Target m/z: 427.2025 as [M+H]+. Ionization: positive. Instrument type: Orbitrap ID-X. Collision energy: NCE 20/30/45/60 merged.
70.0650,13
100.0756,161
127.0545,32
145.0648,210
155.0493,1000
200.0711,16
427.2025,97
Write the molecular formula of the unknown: C27H26N2O3
In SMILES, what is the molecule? c12cccc3c(C(=O)c4cccc5ccccc45)c(C)n(c13)C(CN1CCOCC1)CO2
